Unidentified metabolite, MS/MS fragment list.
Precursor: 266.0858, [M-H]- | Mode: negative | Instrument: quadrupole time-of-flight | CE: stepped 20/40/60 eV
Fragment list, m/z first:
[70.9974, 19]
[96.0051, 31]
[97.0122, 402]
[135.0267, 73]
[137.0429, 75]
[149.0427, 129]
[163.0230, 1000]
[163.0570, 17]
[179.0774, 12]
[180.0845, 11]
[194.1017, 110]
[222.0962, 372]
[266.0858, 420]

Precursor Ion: C13H16NO3S-
Fragments: 222.0962 C12H16NOS-, 163.0230 C9H7OS-, 97.0122 C5H5S-
Formula: C13H17NO3S
Smiles: CCN(CC(=O)O)C(=O)C1CC1c1sccc1C
